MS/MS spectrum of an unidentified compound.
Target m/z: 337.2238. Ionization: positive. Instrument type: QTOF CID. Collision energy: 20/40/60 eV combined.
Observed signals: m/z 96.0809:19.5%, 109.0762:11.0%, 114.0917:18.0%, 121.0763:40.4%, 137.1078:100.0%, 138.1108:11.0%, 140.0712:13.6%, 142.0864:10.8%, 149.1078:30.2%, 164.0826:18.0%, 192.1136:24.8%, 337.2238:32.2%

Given [M+H]+, one obtains M = 337.2238 - 1.0073 = 336.2165 Da.
Candidates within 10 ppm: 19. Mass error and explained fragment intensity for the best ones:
C17H28N4O3 +1.1 ppm, 96%
C11H29N8O2P +4.2 ppm, 58%
C10H25FN10O2 +5.7 ppm, 58%
C15H25FN8 -6.2 ppm, 68%
C13H24N10O +9.1 ppm, 88%
best_formula=C17H28N4O3 ppm_error=+1.1 rdbe=6
Explaining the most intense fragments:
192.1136 C10H14N3O+, loss of C7H15NO2
164.0826 C8H10N3O+, loss of C9H19NO2
149.1078 C9H13N2+, loss of C8H16N2O3
140.0712 C7H10NO2+, loss of C10H19N3O
137.1078 C8H13N2+, loss of C9H16N2O3
121.0763 C7H9N2+, loss of C10H20N2O3
114.0917 C6H12NO+, loss of C11H17N3O2
109.0762 C6H9N2+, loss of C11H20N2O3
96.0809 C6H10N+, loss of C11H19N3O3
Here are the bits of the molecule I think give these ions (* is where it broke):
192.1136 *C(=O)NCc1c(C2CCC2)cnn1C
149.1078 *Cc1c(C2CCC2)cnn1C
137.1078 *c1c(C2CCC2)cnn1C
121.0763 *c1c(C2CCC2)cnn1*
Structure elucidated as COC1(CO)CCCN(C(=O)NCc2c(C3CCC3)cnn2C)C1; its formula is C17H28N4O3.
Record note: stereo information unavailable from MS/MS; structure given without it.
